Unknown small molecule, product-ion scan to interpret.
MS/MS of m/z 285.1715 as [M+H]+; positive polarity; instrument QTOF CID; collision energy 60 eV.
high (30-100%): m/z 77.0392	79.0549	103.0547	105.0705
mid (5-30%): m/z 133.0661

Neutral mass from [M+H]+: 285.1715 - 1.0073 = 284.1642 Da.
Only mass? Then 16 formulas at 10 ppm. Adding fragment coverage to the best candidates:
C16H20N4O +1.8 ppm, 100%
C13H21FN4O2 -2.2 ppm, 100%
C14H25N2O2P -4.0 ppm, 100%
Result: C16H20N4O (+1.8 ppm, RDBE 9). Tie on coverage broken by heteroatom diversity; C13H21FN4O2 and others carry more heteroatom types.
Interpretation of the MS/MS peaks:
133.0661 C9H9O+, loss of C7H12N4
105.0705 C8H9+, loss of C8H12N4O
103.0547 C8H7+, loss of C8H14N4O
77.0392 C6H5+, loss of C10H16N4O; phenyl
These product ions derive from C1(c2nc[nH]n2)CCCCN1C(=O)c1ccc(C)cc1C, molecular formula C16H20N4O.
